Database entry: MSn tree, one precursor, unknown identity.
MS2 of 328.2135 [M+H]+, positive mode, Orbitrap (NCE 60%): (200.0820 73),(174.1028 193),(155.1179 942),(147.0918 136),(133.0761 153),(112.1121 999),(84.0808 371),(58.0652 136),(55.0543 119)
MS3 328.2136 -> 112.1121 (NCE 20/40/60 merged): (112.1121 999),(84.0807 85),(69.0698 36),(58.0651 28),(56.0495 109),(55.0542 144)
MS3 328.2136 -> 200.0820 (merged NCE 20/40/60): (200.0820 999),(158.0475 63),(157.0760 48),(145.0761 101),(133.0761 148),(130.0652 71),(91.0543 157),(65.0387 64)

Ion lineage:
C18H26N5O+ -(C11H12N4O)-> C7H14N+
C18H26N5O+ -(C7H16N2)-> C11H10N3O+
Formula:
C18H25N5O
Enter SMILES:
CCN1CCC(NC(=O)Nc2ccnn2-c2ccccc2C)CC1
